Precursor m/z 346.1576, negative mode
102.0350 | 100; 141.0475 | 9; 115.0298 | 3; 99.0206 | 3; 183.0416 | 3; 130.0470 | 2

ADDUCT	[M-H]-
NEUTRAL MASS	347.1634
CANDIDATE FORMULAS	C21H21N3O2 (+4.3 ppm), C9H27FN7O2PS (-5.7 ppm), C18H22F5N (-6.8 ppm), C26H21N (-7.3 ppm), C12H27ClFN3O5 (+7.3 ppm); 48 CHNOPSFCl formulas within 10 ppm
FORMULA	C21H21N3O2
FRAGMENTS	141.0475 C9H5N2-, 115.0298 C7H3N2-, 102.0350 C7H4N-
SMILES	N#Cc1ccc(C(=O)NCC(=O)N2CCCC2Cc2ccccc2)cc1
INSTRUMENT	Bruker timsTOF Pro 2
COLLISION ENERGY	60 eV
CCS	186.8
